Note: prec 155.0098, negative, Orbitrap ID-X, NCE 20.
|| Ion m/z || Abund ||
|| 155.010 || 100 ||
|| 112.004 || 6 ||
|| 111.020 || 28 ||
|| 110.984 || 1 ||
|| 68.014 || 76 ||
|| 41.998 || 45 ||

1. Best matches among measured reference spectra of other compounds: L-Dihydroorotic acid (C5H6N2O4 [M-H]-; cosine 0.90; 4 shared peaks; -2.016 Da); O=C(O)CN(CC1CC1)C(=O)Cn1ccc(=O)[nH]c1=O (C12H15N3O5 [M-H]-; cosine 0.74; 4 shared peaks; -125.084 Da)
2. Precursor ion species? [M-H]-
3. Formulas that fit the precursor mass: C5H4N2O4 (-0.2 ppm), C3H6F2N2OS (+1.2 ppm), C5H10ClFS (-3.2 ppm)
4. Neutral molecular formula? C5H4N2O4
5. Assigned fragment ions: 111.020 C4H3N2O2-; 41.998 CNO-
6. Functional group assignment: carboxylic acid; pyrimidine
7. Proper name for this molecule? 2,4-Dihydroxypyrimidine-5-carboxylic acid
8. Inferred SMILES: O=C(O)c1c[nH]c(=O)[nH]c1=O
